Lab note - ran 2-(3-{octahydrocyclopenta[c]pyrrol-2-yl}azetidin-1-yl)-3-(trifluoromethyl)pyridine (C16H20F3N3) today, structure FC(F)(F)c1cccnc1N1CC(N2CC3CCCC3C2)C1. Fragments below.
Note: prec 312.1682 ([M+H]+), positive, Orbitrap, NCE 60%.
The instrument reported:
strong (>30%): 124.1119 [C8H14N+]
medium (5-30%): 58.0649 [C3H8N+] 81.0696 [C6H9+] 95.0852 [C7H11+] 128.0305 [C6H4F2N+] 144.0254 146.0211 [C6H3F3N+] 150.1277 [C10H16N+] 181.0575 [C9H7F2N2+]
weak (<5%): 44.0493 [C2H6N+] 67.0539 [C5H7+] 93.0696 [C7H9+] 173.0325 [C7H4F3N2+] 189.0638 [C8H8F3N2+] 201.0639 [C9H8F3N2+] 203.0795 [C9H10F3N2+]
